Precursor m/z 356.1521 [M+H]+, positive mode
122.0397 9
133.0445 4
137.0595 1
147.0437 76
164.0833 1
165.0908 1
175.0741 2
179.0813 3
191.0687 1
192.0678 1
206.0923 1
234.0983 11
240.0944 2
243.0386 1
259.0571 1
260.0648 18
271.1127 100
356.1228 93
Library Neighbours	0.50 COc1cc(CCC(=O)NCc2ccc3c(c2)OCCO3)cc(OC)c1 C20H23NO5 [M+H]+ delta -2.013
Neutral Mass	355.1445
Candidate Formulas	C19H22N3O2P (-0.4 ppm), C18H18FN5O2 (+1.0 ppm), C11H26N5O4PS (+1.4 ppm), C21H17N5O (+4.3 ppm); 28 CHNOPSFCl formulas within 5 ppm
Formula	C18H18FN5O2
Precursor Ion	C18H19FN5O2+
Fragments	271.1127 C17H16FO2+, 234.0983 C10H12N5O2+, 147.0437 C9H7O2+, 133.0445 C9H6F+, 122.0397 C7H5FN+
Instrument	Orbitrap ID-X
Collision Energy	NCE 20
